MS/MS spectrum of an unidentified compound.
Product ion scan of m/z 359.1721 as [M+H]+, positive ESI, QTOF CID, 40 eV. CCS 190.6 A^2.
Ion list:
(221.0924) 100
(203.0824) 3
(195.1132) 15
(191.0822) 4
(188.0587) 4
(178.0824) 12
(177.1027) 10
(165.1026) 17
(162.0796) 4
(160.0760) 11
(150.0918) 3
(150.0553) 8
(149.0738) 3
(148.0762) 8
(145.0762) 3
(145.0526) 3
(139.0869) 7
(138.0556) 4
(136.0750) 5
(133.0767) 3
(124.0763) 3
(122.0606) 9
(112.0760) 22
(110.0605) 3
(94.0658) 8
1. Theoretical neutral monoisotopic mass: 358.1641
2. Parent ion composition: C18H23N4O4+
3. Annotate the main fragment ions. 221.0924 C11H13N2O3+, 195.1132 C10H15N2O2+, 177.1027 C10H13N2O+, 165.1026 C9H13N2O+, 160.0760 C10H10NO+, 122.0606 C7H8NO+, 112.0760 C6H10NO+, 94.0658 C6H8N+
4. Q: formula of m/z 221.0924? C11H13N2O3+
5. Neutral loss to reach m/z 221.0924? C7H10N2O
6. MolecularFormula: C18H22N4O4
7. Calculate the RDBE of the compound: 10
8. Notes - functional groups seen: methoxy; urea; pyridine
9. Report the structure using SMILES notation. COc1ccc(C2OCCC2NC(=O)Nc2c(C)noc2C2CC2)cn1
